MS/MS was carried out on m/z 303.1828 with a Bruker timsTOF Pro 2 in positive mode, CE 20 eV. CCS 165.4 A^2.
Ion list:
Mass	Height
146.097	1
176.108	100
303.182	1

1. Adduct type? [M+H]+
2. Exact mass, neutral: 302.1743
3. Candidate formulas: C16H22N4O2 (+4.1 ppm), C11H20F2N8 (-7.9 ppm), C21H22N2 (-9.2 ppm); 18 CHNOPSFCl formulas within 10 ppm
4. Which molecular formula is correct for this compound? C16H22N4O2
5. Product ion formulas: 176.108 C11H14NO+
6. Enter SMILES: c1(CN(C)Cc2ccccc2N2CCOCC2)nnc(C)o1
